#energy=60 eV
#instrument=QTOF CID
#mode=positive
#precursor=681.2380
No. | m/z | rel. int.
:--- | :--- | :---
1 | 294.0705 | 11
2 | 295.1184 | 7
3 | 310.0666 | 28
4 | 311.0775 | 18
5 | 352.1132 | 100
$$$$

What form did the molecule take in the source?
[2M+Na]+
Candidate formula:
C16H18F3NO3
Present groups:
amide, alcohol, benzene ring, piperidine, trifluoromethyl
Predicted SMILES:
C=CCOc1ccc(C(F)(F)F)cc1C(=O)N1CCC(O)CC1
